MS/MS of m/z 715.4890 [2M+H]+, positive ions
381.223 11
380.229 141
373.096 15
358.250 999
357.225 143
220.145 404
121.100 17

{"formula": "C21H31N3O2", "rdbe": "8", "smiles": "CN(CC1CCN(C(=O)CCCC2CCCC2)C1)C(=O)c1cccnc1", "instrument": "Bruker timsTOF Pro 2", "collision_energy": "stepped 20/40/60 eV", "ccs": "271.0"}
